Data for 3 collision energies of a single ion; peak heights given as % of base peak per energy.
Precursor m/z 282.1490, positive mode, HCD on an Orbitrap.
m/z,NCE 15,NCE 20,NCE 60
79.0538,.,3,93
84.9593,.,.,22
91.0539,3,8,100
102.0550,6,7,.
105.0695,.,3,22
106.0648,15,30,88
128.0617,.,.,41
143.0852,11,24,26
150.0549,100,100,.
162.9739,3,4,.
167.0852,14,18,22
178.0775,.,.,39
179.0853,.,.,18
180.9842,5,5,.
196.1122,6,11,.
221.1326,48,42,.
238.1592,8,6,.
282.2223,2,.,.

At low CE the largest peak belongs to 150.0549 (C8H8NO2+); by high CE, 91.0539 (C7H7+) is largest.
adduct: [M+H]+
fragments: 221.1326 C17H17+; 196.1122 C14H14N+; 179.0853 C14H11+; 178.0775 C14H10+; 167.0852 C13H11+; 150.0549 C8H8NO2+; 143.0852 C11H11+; 106.0648 C7H8N+
formula: C18H19NO2
smiles: CC(C)C1NC(=O)OC1(c1ccccc1)c1ccccc1
